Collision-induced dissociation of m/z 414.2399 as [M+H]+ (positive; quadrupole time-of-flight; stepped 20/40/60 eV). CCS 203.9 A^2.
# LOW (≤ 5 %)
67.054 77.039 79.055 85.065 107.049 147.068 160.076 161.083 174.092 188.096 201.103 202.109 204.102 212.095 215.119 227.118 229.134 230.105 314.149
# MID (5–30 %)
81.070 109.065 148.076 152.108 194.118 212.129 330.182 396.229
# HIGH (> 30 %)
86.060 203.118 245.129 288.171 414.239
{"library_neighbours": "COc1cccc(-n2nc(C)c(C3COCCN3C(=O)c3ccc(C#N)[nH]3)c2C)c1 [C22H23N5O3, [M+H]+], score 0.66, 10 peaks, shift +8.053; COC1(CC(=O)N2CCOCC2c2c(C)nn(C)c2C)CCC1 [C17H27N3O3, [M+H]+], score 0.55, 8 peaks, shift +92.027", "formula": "C23H31N3O4", "fragments": "288.171 C16H22N3O2+; 245.129 C14H17N2O2+; 203.118 C12H15N2O+; 152.108 C9H14NO+; 86.060 C4H8NO+", "rdbe": "10", "groups": "amide, alcohol, methoxy, benzene ring, morpholine, pyrazole", "smiles": "COc1cccc(-n2nc(C)c(C3COCCN3C(=O)CC3(O)CCCC3)c2C)c1", "name": "2-(1-hydroxycyclopentyl)-1-{3-[1-(3-methoxyphenyl)-3,5-dimethyl-1H-pyrazol-4-yl]morpholin-4-yl}ethan-1-one"}
